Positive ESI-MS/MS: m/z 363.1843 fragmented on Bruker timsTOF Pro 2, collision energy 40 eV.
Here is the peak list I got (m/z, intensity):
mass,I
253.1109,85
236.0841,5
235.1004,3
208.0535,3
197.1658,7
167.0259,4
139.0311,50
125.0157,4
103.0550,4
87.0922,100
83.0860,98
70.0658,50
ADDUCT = [M+H]+
NEUTRAL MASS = 362.1761
FRAGMENTS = 253.1109 C13H18ClN2O+, 236.0841 C13H15ClNO+, 197.1658 C11H21N2O+, 167.0259 C9H8ClO+, 139.0311 C8H8Cl+, 87.0922 C4H11N2+, 83.0860 C6H11+, 70.0658 C4H8N+
FORMULA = C20H27ClN2O2
GROUPS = amide; benzene ring; pyrrolidine; aryl chloride
SMILES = O=C(CCc1ccccc1Cl)NC1CCN(C(=O)C2CCCCC2)C1
NAME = 3-(2-chlorophenyl)-N-(1-cyclohexanecarbonylpyrrolidin-3-yl)propanamide
